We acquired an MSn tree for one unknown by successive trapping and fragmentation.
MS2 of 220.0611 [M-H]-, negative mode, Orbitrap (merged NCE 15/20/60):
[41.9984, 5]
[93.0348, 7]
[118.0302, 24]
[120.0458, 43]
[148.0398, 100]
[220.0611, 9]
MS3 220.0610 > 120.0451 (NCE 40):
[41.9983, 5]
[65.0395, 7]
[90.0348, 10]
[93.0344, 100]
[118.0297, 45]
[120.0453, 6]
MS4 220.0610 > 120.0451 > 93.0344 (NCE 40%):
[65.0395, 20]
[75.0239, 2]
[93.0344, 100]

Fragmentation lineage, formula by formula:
C11H10NO4- -(C4H4O3)-> C7H6NO- -(CHN)-> C6H5O-
formula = C11H11NO4
smiles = c1cccc2c1N(CCC(=O)O)C(=O)CO2
